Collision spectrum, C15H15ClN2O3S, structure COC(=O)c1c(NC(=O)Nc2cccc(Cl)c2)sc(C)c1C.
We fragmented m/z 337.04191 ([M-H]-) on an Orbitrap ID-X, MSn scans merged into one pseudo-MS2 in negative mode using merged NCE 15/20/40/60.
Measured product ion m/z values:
65.99848:5 118.02990:5[C7H4NO-] 124.02264:6[C6H6NS-] 125.00664:4[C6H5OS-] 152.01746:100[C7H6NOS-] 184.04278:40
